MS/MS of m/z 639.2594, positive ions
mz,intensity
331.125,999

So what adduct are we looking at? [2M+Na]+
Formula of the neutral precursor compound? C13H19F3N2O3
Instrument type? Bruker timsTOF Pro 2
Energy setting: 40 eV
Collision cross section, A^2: 222.0
